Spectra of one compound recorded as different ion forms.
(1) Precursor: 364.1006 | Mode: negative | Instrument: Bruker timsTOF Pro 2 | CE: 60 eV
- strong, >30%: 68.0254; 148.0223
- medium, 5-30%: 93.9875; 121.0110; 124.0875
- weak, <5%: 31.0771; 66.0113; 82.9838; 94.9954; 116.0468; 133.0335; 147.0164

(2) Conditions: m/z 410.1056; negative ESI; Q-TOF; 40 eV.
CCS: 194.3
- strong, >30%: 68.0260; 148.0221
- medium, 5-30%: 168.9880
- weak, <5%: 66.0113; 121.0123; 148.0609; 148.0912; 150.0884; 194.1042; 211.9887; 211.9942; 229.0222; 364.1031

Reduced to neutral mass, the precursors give 365.1079 from 364.1006 as [M-H]-; 365.1074 from 410.1056 as [M+HCOO]-.
{"formula": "C16H20ClN5OS", "fragments": "from the [M+HCOO]- precursor, 211.9942 C9H7ClNOS-; 168.9880 C8H6ClS-; 148.0221 C8H6NS-; 68.0260 C2H2N3-", "smiles": "O=C(NC1CCCc2sc(Cl)cc21)N1CCCC(n2cncn2)C1"}
